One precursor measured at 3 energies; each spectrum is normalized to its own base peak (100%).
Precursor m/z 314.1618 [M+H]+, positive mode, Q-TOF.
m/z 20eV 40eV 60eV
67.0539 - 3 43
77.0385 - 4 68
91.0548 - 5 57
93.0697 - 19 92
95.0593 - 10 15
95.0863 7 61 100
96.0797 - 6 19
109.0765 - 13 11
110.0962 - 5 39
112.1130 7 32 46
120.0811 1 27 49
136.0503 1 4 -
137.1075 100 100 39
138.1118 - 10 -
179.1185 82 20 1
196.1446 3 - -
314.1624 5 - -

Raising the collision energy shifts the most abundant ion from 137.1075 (C8H13N2+) to 95.0863 (C7H11+).
1. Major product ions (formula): 179.1185 C10H15N2O+; 137.1075 C8H13N2+; 120.0811 C8H10N+; 112.1130 C7H14N+; 110.0962 C7H12N+; 109.0765 C6H9N2+; 95.0863 C7H11+; 95.0593 C5H7N2+
2. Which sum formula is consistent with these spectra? C16H19N5O2
3. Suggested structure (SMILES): Cc1nc(C2(NC(=O)c3cc(C#N)c[nH]3)CCCCCC2)no1
